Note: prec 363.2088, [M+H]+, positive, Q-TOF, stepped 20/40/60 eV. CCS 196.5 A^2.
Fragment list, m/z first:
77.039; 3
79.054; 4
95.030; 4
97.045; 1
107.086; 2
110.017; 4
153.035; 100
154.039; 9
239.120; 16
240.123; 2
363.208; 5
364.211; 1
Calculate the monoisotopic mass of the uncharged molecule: 362.2006
Ion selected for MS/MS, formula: C20H28FN2O3+
Label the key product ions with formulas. 239.120 C12H16FN2O2+; 153.035 C8H6FO2+; 110.017 C6H3FO+; 95.030 C6H4F+; 79.054 C6H7+
Deduce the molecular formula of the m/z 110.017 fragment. C6H3FO+
What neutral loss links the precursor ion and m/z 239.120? C8H12O
Characteristic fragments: 77.039 = phenyl
Top-ranked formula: C20H27FN2O3
Unsaturation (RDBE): 8
Which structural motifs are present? amide; methoxy; benzene ring; piperazine; aryl fluoride
What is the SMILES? COc1ccc(C(=O)N2CCN(C(=O)CCC3CCCC3)CC2)c(F)c1
Annotated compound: 3-cyclopentyl-1-[4-(2-fluoro-4-methoxybenzoyl)piperazin-1-yl]propan-1-one
